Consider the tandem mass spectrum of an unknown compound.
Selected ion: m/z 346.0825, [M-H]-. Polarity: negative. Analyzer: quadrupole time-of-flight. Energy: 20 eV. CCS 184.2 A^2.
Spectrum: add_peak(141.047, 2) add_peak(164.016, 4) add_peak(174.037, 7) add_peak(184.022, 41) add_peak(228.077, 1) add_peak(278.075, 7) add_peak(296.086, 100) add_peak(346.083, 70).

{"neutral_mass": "347.0893", "precursor_ion": "C14H12F4N3O3-", "fragments": "296.086 C13H12F2N3O3-, 278.075 C13H10F2N3O2-, 184.022 C8H4F2NO2-, 174.037 C7H6F2NO2-, 164.016 C8H3FNO2-", "formula": "C14H13F4N3O3", "rdbe": "8", "groups": "amide; benzene ring; imidazole", "smiles": "CC(C(=O)Nc1ccc(OC(F)F)cc1OC(F)F)n1ccnc1", "name": "N-[2,4-bis(difluoromethoxy)phenyl]-2-(1H-imidazol-1-yl)propanamide"}
